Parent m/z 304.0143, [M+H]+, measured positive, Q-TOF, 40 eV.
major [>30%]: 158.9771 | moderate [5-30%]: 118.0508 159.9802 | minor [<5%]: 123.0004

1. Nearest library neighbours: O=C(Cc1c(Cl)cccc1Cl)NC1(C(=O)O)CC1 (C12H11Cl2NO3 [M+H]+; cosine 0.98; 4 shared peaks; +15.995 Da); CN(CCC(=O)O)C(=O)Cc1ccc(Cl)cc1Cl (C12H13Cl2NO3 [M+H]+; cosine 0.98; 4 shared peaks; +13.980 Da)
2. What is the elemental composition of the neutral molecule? C12H11Cl2NO4
3. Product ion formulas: 158.9771 C7H5Cl2+; 118.0508 C4H8NO3+
4. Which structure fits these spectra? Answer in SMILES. O=C(Cc1c(Cl)cccc1Cl)N1CC(O)(C(=O)O)C1
